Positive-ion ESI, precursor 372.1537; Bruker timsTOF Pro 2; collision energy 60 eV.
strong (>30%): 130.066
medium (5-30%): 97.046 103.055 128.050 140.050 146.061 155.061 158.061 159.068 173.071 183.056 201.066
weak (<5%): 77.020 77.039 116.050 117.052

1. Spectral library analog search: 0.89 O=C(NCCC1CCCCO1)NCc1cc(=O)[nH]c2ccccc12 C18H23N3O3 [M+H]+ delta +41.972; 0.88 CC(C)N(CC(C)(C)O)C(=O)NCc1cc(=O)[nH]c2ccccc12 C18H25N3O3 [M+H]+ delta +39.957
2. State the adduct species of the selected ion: [M+H]+
3. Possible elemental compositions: C17H20F3N3O3 (+2.0 ppm), C10H23F2N9S2 (-5.8 ppm), C19H27ClFNOS (-5.8 ppm); 83 CHNOPSFCl formulas within 10 ppm
4. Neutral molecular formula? C17H20F3N3O3
5. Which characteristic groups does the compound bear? alcohol, urea, benzene ring, pyridine, trifluoromethyl
6. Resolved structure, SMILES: CC(C)C(NC(=O)NCc1cc(=O)[nH]c2ccccc12)C(O)C(F)(F)F
